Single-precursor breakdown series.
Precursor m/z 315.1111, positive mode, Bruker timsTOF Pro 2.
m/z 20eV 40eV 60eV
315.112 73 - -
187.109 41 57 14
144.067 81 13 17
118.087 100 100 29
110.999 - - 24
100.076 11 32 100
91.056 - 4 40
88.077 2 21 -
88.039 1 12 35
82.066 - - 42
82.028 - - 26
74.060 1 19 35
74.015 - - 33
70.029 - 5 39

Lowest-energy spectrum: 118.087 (C5H12NO2+) on top. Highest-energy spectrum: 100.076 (C5H10NO+) on top.
{"adduct": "[M+H]+", "fragments": "187.109 C8H15N2O3+; 144.067 C6H10NO3+; 118.087 C5H12NO2+; 110.999 C6H4Cl+; 100.076 C5H10NO+; 91.056 C7H7+; 88.077 C4H10NO+; 88.039 C3H6NO2+", "formula": "C14H19ClN2O4", "smiles": "O=C(NCCOc1cccc(Cl)c1)N1CCOC(CO)C1"}
